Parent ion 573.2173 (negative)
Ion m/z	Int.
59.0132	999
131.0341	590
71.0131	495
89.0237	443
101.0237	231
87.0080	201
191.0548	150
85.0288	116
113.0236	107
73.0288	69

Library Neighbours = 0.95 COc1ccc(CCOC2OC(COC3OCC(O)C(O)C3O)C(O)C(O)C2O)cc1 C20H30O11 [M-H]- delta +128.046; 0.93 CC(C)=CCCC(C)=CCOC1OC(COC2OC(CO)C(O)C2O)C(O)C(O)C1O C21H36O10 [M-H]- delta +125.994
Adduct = [M+HCOO]-
Neutral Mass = 528.2207
Candidate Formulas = C21H32N6O10 (+2.1 ppm), C25H35F3N4OS2 (-2.5 ppm), C25H36O12 (-3.0 ppm), C26H41Cl2F3OS (-3.1 ppm), C27H30F6N2O2 (-3.9 ppm); 193 CHNOPSFCl formulas within 5 ppm
Formula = C25H36O12
Diagnostic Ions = 113.0236 = hexuronic-acid or hexose ring fragment, 59.0132 = acetate or sugar cross-ring ion
Smiles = OCC=CC#CC#CC=CCCC(CCO)OC1OC(CO)C(O)C(O)C1OC1OCC(O)C(O)C1O
Name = Coreoside b
Instrument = Orbitrap ID-X
Collision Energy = 60% (normalized)
